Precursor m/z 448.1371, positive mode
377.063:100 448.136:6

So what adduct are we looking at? [M+H]+
Determine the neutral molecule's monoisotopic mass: 447.1286
Formula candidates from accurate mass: C21H25N3O4S2 (+2.6 ppm), C19H22FN7OS2 (-2.9 ppm), C12H22ClF3N9O2P (+5.3 ppm), C10H26F4N7O2PS2 (+7.8 ppm); 249 CHNOPSFCl formulas within 10 ppm
Assigned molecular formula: C21H25N3O4S2
Any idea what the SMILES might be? O=C(NC1CCN(C(=O)c2sccc2S(=O)(=O)N2CCCC2)CC1)c1ccccc1
Which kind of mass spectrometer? Bruker timsTOF Pro 2
Which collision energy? 20 eV
Collision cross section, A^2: 200.1
